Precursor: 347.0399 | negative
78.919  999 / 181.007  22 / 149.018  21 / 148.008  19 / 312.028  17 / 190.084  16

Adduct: [M-H]-
Formula: C16H17BrN2O2
Groups: amide, alcohol, benzene ring, pyridine, aryl bromide
Smiles: CCc1ccc(C(CO)NC(=O)c2ncccc2Br)cc1
Instrument: Bruker timsTOF Pro 2
Collision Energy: stepped 20/40/60 eV
Ccs: 178.5
